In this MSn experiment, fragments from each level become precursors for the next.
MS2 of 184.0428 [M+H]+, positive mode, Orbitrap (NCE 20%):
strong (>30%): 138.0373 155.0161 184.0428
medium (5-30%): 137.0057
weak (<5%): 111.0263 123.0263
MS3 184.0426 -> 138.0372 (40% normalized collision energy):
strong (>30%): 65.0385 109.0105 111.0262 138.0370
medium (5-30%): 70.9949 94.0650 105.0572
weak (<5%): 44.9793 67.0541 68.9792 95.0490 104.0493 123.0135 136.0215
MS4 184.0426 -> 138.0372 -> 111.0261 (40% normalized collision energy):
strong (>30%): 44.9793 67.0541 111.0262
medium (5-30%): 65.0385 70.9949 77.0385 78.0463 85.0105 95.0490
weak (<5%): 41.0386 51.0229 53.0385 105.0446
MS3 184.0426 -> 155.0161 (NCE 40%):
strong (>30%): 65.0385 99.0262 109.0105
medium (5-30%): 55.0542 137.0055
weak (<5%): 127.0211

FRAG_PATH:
C8H10NO2S+ -(CH2O2)-> C7H8NS+ -(CHN)-> C6H7S+
C8H10NO2S+ -(CH3N)-> C7H7O2S+
1. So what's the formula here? C8H9NO2S
2. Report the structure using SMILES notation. O=C(O)C1NCCc2sccc21
